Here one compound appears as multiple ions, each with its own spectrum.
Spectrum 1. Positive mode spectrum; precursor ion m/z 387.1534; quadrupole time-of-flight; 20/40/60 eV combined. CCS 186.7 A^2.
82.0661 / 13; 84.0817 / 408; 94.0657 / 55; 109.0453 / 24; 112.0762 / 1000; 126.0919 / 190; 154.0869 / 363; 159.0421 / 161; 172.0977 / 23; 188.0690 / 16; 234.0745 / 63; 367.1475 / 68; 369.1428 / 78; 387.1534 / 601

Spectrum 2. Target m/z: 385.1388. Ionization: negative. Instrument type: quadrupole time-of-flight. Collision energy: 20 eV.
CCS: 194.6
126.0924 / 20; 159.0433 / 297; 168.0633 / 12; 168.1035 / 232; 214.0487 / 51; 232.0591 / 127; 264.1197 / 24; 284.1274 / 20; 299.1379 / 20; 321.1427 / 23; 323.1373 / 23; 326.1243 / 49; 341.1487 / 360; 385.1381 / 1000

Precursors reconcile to 386.1461 from 387.1534 as [M+H]+; 386.1461 from 385.1388 as [M-H]-.
FORMULA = C18H21F3N2O4
FRAGMENTS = from the [M+H]+ precursor, 369.1428 C18H20F3N2O3+, 159.0421 C8H6F3+, 126.0919 C7H12NO+, 112.0762 C6H10NO+, 84.0817 C5H10N+
SMILES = CC(=O)N1CCC(C(=O)N(CC(=O)O)Cc2ccc(C(F)(F)F)cc2)CC1
